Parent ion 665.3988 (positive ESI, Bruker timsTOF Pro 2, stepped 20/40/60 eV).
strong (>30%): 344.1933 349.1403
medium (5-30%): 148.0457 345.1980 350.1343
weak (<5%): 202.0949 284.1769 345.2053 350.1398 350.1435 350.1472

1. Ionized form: [2M+Na]+
2. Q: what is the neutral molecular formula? C17H27N3O3
3. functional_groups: ester; amide; methoxy; piperidine; pyrazole
4. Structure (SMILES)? COC(=O)CC1CCCCN1C(=O)CCc1c(C)nn(C)c1C
